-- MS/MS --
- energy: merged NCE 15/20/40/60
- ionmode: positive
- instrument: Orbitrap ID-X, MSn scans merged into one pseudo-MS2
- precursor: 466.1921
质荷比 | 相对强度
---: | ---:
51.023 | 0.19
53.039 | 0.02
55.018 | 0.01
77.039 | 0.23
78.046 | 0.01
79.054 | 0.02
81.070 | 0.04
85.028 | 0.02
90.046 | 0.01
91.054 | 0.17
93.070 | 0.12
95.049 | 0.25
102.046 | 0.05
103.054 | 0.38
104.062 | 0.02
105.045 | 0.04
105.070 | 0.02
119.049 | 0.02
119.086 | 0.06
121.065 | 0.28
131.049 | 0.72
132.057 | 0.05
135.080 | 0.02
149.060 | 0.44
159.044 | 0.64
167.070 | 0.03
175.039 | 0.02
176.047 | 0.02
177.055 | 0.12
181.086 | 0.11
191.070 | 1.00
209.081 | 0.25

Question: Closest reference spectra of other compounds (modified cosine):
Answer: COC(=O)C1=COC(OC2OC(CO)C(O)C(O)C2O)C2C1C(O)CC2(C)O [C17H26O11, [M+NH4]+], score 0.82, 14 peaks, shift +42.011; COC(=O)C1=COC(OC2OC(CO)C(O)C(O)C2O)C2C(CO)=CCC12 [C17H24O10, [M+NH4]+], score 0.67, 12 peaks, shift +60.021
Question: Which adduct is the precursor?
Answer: [M+NH4]+
Question: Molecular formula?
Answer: C19H28O12
Question: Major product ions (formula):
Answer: 209.081 C11H13O4+; 191.070 C11H11O3+; 159.044 C10H7O2+; 149.060 C9H9O2+; 131.049 C9H7O+; 121.065 C8H9O+; 103.054 C8H7+; 95.049 C6H7O+
Question: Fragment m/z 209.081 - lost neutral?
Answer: C8H19NO8
Question: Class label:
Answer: Terpene glycosides
Question: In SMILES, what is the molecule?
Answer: COC(=O)C1=COC(OC2OC(CO)C(O)C(O)C2O)C2C1C(O)CC2(C)OC(C)=O
Question: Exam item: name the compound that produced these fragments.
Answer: 8-O-Acetyl shanzhiside methyl ester
Question: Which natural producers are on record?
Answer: Barleria lupulina, Barleria prionitis, Phlomoides rotata, Phlomis spinidens and 6 more
